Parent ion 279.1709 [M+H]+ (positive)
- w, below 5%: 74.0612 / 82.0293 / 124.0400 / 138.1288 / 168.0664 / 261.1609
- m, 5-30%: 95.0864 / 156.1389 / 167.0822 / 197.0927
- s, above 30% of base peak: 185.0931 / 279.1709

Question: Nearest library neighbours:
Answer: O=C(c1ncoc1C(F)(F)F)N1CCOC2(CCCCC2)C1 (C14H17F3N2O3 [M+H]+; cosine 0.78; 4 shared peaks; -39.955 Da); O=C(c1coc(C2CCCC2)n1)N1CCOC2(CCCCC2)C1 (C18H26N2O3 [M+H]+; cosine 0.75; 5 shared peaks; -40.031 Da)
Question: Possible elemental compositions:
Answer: C8H22N8OS (-0.4 ppm), C12H23FN2O4 (-2.0 ppm), C15H22N2O3 (+2.1 ppm); 12 CHNOPSFCl formulas within 10 ppm
Question: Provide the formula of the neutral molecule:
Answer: C15H22N2O3
Question: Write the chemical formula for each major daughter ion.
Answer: 197.0927 C9H13N2O3+; 185.0931 C8H13N2O3+; 167.0822 C8H11N2O2+; 156.1389 C9H18NO+; 95.0864 C7H11+
Question: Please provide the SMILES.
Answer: Cc1cc(CC(=O)N2CCOC3(CCCCC3)C2)on1
Question: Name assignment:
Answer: 2-(3-methyl-1,2-oxazol-5-yl)-1-{1-oxa-4-azaspiro[5.5]undecan-4-yl}ethan-1-one
Question: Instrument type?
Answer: Bruker timsTOF Pro 2
Question: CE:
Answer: 20 eV
Question: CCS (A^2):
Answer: 166.9
